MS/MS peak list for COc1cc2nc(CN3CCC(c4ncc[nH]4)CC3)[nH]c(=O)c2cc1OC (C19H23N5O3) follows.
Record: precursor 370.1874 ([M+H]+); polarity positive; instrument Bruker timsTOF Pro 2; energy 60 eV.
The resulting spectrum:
ABUNDANT (over 30%): 96.081 [C6H10N+]
LESS ABUNDANT (5 to 30%): 94.066 [C6H8N+], 121.077 [C7H9N2+]
LOW ABUNDANCE (up to 5%): 80.050 [C5H6N+], 81.058 [C5H7N+], 135.092 [C8H11N2+], 164.119 [C9H14N3+], 192.065
